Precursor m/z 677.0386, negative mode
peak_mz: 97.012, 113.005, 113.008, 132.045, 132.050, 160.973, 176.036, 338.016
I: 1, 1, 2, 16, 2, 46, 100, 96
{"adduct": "[2M-H]-", "formula": "C14H13NO5S2", "fragments": "338.016 C14H12NO5S2-, 176.036 C9H6NO3-, 132.045 C8H6NO-", "name": "3-{[(3-methanesulfonylthiophen-2-yl)formamido]methyl}benzoic acid", "smiles": "CS(=O)(=O)c1ccsc1C(=O)NCc1cccc(C(=O)O)c1", "instrument": "Bruker timsTOF Pro 2", "collision_energy": "stepped 20/40/60 eV", "ccs": "235.6"}
